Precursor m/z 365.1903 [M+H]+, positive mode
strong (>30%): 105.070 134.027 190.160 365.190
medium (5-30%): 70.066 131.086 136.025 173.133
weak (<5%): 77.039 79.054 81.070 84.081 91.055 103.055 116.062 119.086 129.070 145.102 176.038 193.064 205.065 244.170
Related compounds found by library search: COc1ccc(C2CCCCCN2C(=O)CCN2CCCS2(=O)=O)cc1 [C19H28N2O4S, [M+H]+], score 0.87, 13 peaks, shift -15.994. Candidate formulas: C18H33ClO3S (-2.4 ppm), C13H27F3N2O6 (+2.5 ppm), C19H28N2O3S (+2.6 ppm), C18H31Cl2FN2 (-5.0 ppm); 56 CHNOPSFCl formulas within 10 ppm. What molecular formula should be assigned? C19H28N2O3S. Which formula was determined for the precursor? C19H29N2O3S+. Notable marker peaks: 91.055 = benzyl/tropylium. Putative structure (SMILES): Cc1cccc(C2CCCCCN2C(=O)CCN2CCCS2(=O)=O)c1. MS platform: Bruker timsTOF Pro 2. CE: stepped 20/40/60 eV. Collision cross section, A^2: 184.6.
